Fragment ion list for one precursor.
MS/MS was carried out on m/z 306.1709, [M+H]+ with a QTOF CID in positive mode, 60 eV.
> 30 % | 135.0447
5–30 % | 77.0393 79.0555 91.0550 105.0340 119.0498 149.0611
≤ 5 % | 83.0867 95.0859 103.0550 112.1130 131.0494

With [M+H]+ as the ion type, we get M = 306.1709 - 1.0073 = 305.1636.
18 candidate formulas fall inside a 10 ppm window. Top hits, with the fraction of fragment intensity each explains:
C17H23NO4 +3.0 ppm, 100%
C15H20FN5O -5.1 ppm, 96%
C17H24ClN3 -7.4 ppm, 45%
C8H22F3N7S +8.8 ppm, 58%
Note: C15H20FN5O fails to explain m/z 149.0611, but C17H23NO4 accounts for it as C9H9O2+.
In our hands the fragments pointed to C17H23NO4: +3.0 ppm, RDBE 7.
Fragment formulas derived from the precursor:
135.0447 C8H7O2+, loss of C9H17NO2
105.0340 C7H5O+, loss of C10H19NO3
91.0550 C7H7+, loss of C10H17NO4; benzyl/tropylium
79.0555 C6H7+, loss of C11H17NO4
77.0393 C6H5+, loss of C11H19NO4; phenyl
Proposed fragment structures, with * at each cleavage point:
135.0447 *Cc1cccc2c1OCO2
Record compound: 3-(1,3-dioxaindan-4-yl)-1-(4-hydroxy-4-methylazepan-1-yl)propan-1-one [C17H23NO4] CC1(O)CCCN(C(=O)CCc2cccc3c2OCO3)CC1
